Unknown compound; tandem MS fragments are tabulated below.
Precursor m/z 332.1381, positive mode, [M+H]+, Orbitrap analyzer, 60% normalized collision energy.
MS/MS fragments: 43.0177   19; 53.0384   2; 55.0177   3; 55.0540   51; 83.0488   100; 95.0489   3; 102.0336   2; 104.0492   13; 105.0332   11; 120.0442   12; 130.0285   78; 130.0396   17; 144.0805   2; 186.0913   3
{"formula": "C20H17N3O2", "smiles": "Cc1oc(-c2ccccc2)nc1CCNC(=O)c1cccc(C#N)c1"}
